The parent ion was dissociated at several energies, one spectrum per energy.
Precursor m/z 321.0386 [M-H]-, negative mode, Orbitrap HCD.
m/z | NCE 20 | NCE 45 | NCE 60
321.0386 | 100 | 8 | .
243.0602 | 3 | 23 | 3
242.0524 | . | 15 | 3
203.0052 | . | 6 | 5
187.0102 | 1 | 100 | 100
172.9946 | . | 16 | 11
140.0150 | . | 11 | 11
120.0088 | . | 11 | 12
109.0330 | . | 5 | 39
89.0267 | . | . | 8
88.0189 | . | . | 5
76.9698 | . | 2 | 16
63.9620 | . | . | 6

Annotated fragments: 243.0602 C10H12FN2O2S-, 242.0524 C10H11FN2O2S-, 76.9698 CHO2S-. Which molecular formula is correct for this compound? C11H15FN2O4S2. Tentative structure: CS(=O)(=O)Nc1ccc(S(=O)(=O)N2CCCC2)c(F)c1.
